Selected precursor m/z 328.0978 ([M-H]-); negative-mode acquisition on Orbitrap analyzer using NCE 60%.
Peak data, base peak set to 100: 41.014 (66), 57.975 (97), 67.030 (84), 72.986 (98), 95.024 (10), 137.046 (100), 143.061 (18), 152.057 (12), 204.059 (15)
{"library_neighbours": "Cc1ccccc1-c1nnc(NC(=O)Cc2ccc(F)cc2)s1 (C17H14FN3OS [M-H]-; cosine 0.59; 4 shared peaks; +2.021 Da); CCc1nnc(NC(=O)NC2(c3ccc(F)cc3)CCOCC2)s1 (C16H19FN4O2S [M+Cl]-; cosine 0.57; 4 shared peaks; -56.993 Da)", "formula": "C14H15N7OS", "fragments": "204.059 C10H10N3S-", "smiles": "CC(C(=O)Nc1nnc(CCc2ccccc2)s1)n1cnnn1"}
